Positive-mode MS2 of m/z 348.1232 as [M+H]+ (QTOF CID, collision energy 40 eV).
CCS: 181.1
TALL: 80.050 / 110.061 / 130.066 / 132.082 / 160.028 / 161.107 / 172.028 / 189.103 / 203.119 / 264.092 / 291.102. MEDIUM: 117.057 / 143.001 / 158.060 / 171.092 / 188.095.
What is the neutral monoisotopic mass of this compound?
347.1149
Molecular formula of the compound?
C16H18ClN5O2
Elemental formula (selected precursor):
C16H19ClN5O2+
Enter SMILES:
c1cnccc1C1C(CNc2nc(OC)ncc2Cl)CC(=O)N1C
Known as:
(4S,5R)-4-{[(5-chloro-2-methoxypyrimidin-4-yl)amino]methyl}-1-methyl-5-(pyridin-4-yl)pyrrolidin-2-one
